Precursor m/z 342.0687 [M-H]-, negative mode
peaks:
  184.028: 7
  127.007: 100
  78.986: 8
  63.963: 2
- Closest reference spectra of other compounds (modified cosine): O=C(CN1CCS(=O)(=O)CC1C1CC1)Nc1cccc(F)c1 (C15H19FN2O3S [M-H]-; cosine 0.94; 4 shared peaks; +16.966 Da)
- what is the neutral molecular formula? C14H18ClN3O3S
- Major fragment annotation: 184.028 C7H7ClN3O-; 127.007 C5H4ClN2-; 78.986 CH3O2S-
- Annotated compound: N-(5-chloropyridin-2-yl)-2-(3-cyclopropyl-1,1-dioxo-1lambda6-thiomorpholin-4-yl)acetamide
- What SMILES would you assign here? O=C(CN1CCS(=O)(=O)CC1C1CC1)Nc1ccc(Cl)cn1
- Which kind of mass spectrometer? Bruker timsTOF Pro 2
- CE: 60 eV
- CCS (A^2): 179.1
